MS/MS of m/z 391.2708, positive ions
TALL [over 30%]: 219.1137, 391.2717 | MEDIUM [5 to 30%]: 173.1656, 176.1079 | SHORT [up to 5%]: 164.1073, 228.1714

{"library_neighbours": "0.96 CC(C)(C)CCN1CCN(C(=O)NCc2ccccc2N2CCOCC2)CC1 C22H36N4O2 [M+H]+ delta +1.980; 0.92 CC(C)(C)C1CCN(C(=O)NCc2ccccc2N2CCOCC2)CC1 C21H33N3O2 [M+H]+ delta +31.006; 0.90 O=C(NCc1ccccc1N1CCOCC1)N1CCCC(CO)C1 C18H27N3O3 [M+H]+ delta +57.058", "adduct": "[M+H]+", "formula": "C21H34N4O3", "smiles": "CCC1CN(C(=O)NCc2ccccc2N2CCOCC2)CCN1CCOC", "instrument": "Bruker timsTOF Pro 2", "collision_energy": "20 eV", "ccs": "198.3"}
